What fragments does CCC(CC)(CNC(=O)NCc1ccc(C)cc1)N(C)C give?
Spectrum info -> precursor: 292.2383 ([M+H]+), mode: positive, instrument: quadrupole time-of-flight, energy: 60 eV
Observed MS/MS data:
| m/z | rel. int. | ion |
|---|---|---|
| 77.0386 | 306 | C6H5+ |
| 79.0543 | 284 | C6H7+ |
| 100.1123 | 50 | C6H14N+ |
| 103.0543 | 194 | C8H7+ |
| 105.0702 | 999 | C8H9+ |
Collision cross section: 171.1
